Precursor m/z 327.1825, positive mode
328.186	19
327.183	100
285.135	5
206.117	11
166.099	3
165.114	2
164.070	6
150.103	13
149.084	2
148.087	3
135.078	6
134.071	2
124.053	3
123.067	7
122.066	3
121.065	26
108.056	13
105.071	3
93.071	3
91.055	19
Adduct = [M+H]+
Candidate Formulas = C12H28Cl2N6 (-0.1 ppm), C18H22N4O2 (+2.9 ppm), C10H26N6O4S (+4.9 ppm), C13H20F2N8 (-8.2 ppm); 32 CHNOPSFCl formulas within 10 ppm
Formula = C18H22N4O2
Fragments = 285.135 C15H17N4O2+, 123.067 C5H7N4+, 121.065 C8H9O+, 91.055 C7H7+
Diagnostic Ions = 91.055 = benzyl/tropylium
Smiles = COc1ccccc1CCc1nc(-c2cn(C)nc2C(C)C)no1
Instrument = Bruker timsTOF Pro 2
Collision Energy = stepped 20/40/60 eV
Ccs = 185.8
